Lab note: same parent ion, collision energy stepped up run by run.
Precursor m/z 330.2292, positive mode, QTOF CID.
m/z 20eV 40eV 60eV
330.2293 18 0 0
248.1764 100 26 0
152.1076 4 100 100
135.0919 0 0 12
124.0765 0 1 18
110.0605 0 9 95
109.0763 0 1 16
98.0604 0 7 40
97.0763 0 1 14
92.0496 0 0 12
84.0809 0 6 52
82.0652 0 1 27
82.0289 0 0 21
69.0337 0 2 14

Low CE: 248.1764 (C14H22N3O+) most intense. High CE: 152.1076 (C9H14NO+) most intense.
1. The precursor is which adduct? [M+H]+
2. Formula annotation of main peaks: 248.1764 C14H22N3O+, 152.1076 C9H14NO+, 135.0919 C8H11N2+, 124.0765 C7H10NO+, 110.0605 C6H8NO+, 109.0763 C6H9N2+, 98.0604 C5H8NO+, 97.0763 C5H9N2+
3. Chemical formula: C18H27N5O
4. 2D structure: Cc1cc(C)n(CC2CCCN2C(=O)CCCn2ccnc2C)n1
5. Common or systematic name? 1-{2-[(3,5-dimethyl-1H-pyrazol-1-yl)methyl]pyrrolidin-1-yl}-4-(2-methyl-1H-imidazol-1-yl)butan-1-one
